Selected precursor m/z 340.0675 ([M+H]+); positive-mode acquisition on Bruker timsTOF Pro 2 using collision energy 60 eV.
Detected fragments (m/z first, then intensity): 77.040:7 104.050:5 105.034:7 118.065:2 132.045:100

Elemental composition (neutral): C15H17NO4S2
Assign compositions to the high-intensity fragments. 132.045 C8H6NO+, 105.034 C7H5O+, 104.050 C7H6N+, 77.040 C6H5+
Key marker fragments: 105.034 = benzoyl, 77.040 = phenyl
Identify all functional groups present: carboxylic acid, aniline nitrogen, sulfonamide, benzene ring, thiophene
Molecular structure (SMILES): c1(S(=O)(=O)N(CCCC)c2ccccc2C(=O)O)ccsc1
